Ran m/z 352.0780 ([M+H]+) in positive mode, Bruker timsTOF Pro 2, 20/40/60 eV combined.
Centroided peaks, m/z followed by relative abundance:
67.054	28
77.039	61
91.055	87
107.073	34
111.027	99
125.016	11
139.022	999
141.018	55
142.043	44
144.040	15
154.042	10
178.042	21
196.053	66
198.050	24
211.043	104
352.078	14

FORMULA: C17H18ClNO3S
SMILES: Cc1ccc(S(=O)(=O)CCC(=O)Nc2cccc(Cl)c2C)cc1
